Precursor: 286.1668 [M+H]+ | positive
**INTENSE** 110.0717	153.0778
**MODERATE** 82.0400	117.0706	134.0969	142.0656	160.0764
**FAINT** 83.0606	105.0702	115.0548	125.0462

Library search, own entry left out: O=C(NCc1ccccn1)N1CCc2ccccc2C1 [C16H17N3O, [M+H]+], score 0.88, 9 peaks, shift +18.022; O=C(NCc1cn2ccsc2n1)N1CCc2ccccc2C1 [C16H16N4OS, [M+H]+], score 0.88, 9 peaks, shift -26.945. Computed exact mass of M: 285.1590. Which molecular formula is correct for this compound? C15H19N5O. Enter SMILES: CCn1cnnc1CNC(=O)N1CCc2ccccc2C1. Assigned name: N-[(4-ethyl-4H-1,2,4-triazol-3-yl)methyl]-1,2,3,4-tetrahydroisoquinoline-2-carboxamide. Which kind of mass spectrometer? Bruker timsTOF Pro 2. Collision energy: 40 eV. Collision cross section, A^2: 171.9.
